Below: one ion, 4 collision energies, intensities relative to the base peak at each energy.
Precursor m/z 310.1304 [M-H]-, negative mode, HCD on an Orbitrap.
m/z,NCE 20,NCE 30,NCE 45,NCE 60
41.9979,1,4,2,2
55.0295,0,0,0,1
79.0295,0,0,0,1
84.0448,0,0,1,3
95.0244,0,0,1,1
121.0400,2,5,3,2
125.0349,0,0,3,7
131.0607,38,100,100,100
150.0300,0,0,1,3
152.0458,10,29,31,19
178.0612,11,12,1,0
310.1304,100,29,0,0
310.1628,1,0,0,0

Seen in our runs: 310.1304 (C16H16N5O2-) tops the low-energy scan, 131.0607 (C8H7N2-) tops the high-energy scan.
Based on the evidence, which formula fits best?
C16H17N5O2
Tentative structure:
Cc1nc2ccccc2n1C1CN(c2cc(=O)n(C)c(=O)[nH]2)C1
